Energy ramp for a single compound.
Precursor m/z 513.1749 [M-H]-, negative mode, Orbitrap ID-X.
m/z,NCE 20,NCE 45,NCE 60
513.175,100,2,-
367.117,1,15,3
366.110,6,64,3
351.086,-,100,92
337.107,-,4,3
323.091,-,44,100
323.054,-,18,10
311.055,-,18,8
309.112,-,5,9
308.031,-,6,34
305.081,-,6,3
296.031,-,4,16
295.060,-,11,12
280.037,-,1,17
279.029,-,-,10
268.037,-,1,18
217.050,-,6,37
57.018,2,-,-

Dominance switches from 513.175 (C27H29O10-) to 323.091 (C19H15O5-) across the collision energy range.
Which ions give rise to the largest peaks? 367.117 C21H19O6-, 366.110 C21H18O6-, 351.086 C20H15O6-, 323.091 C19H15O5-, 323.054 C18H11O6-, 311.055 C17H11O6-, 308.031 C17H8O6-, 296.031 C16H8O6-
Which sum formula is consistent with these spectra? C27H30O10
Pathway, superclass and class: Shikimates and Phenylpropanoids; Flavonoids; Flavonols
Propose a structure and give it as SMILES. COc1ccc(-c2oc3c(CC=C(C)C)c(O)cc(O)c3c(=O)c2OC2OC(C)C(O)C(O)C2O)cc1
Proposed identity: Baohuoside I
Predominant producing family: Berberidaceae
